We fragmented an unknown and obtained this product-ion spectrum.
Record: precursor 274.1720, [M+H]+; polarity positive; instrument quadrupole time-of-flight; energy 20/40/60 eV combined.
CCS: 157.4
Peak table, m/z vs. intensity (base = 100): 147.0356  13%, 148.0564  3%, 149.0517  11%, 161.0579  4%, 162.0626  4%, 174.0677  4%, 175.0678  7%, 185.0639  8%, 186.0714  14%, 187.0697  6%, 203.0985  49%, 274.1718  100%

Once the [M+H]+ adduct is accounted for, M = 274.1720 - 1.0073 = 273.1647 Da.
Accurate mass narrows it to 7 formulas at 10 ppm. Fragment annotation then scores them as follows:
C16H20FN3 +2.2 ppm, 85%
C6H18F3N9 +3.7 ppm, 63%
C11H23N5OS +8.8 ppm, 11%
Taking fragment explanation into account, C16H20FN3 ranks highest (+2.2 ppm; RDBE 8).
Interpretation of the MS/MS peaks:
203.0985 C12H12FN2+, loss of pyrrolidine (C4H9N)
186.0714 C12H9FN+, loss of C4H12N2
185.0639 C12H8FN+, loss of C4H13N2
175.0678 C10H8FN2+, loss of C6H13N
149.0517 C8H6FN2+, loss of C8H15N
148.0564 C9H7FN+, loss of C7H14N2
147.0356 C8H4FN2+, loss of C8H17N
Suggested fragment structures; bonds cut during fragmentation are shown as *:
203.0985 *C1CCN(c2ccc(F)cc2C#N)CC1
This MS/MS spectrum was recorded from N#Cc1cc(F)ccc1N1CCC(N2CCCC2)CC1, which has the formula C16H20FN3.
